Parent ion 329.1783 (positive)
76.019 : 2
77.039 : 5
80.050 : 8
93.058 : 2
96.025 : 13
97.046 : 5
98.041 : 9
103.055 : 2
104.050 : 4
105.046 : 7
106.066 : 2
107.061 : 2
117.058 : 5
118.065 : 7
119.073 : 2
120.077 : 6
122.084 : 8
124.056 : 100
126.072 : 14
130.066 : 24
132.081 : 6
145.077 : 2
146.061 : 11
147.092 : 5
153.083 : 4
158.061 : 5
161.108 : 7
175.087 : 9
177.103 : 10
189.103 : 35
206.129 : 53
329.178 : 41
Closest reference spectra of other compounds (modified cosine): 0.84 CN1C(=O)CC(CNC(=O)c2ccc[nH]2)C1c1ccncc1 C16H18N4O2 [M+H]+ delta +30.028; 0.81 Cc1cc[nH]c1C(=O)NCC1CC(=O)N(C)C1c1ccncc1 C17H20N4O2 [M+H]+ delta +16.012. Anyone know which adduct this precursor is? [M+H]+. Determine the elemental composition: C18H21FN4O. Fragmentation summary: 206.129 C11H16N3O+; 189.103 C11H13N2O+; 177.103 C10H13N2O+; 175.087 C10H11N2O+; 146.061 C9H8NO+; 126.072 C7H9FN+; 124.056 C7H7FN+; 96.025 C5H3FN+. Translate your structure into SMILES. CC(NCC1CC(=O)N(C)C1c1ccncc1)c1cncc(F)c1. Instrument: Bruker timsTOF Pro 2. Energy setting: stepped 20/40/60 eV. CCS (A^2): 179.2.
